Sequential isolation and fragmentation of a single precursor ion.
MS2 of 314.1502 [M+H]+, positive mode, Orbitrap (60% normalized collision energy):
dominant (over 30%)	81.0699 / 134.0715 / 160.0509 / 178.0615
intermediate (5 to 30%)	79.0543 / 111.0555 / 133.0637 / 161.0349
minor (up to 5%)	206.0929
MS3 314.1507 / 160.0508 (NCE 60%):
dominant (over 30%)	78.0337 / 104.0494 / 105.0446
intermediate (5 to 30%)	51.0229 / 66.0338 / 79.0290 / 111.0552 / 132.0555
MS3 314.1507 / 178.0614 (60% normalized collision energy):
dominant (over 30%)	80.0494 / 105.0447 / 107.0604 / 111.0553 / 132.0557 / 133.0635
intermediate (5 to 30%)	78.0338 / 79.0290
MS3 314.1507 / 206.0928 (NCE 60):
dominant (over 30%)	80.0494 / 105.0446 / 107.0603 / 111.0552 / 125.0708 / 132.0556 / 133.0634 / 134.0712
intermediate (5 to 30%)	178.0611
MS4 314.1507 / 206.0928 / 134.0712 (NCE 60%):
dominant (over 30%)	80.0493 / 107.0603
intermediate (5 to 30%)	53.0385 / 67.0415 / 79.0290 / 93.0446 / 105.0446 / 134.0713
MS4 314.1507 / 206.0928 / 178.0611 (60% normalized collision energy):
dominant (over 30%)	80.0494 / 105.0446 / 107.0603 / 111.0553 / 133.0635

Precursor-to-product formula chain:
C17H20N3O3+, minus C9H14O2 gives C8H6N3O+
C17H20N3O3+, minus C9H12O gives C8H8N3O2+
C17H20N3O3+, minus C7H8O gives C10H12N3O2+, minus C3H4O2 gives C7H8N3+
C17H20N3O3+, minus C7H8O gives C10H12N3O2+, minus C2H4 gives C8H8N3O2+
Formula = C17H19N3O3
Smiles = CCOC(=O)c1cnn2ccc(NC(=O)C3CC=CCC3)cc12
